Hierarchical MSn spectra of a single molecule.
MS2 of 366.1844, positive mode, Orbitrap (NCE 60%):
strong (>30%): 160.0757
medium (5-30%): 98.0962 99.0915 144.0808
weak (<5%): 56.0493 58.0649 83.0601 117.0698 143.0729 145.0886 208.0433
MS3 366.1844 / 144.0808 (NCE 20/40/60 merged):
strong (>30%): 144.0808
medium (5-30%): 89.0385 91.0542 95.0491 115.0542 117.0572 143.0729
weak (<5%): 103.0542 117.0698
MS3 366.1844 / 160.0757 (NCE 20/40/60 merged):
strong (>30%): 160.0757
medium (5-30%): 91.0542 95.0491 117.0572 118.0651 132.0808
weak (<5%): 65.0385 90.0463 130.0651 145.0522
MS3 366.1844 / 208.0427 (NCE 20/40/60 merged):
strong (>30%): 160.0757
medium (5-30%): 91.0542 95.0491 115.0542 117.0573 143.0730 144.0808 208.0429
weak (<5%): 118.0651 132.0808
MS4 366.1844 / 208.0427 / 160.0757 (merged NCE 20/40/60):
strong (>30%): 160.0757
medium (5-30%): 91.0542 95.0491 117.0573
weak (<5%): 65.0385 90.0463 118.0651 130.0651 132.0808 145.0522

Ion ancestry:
C18H28N3O3S+, minus C8H18N2O3S gives C10H10N+
C18H28N3O3S+, minus C8H18N2O gives C10H10NO2S+, minus OS gives C10H10NO+
adduct: [M+H]+
formula: C18H27N3O3S
smiles: Cc1c(S(=O)(=O)N2CCN(CC(C)(C)O)CC2)c2ccccc2n1C
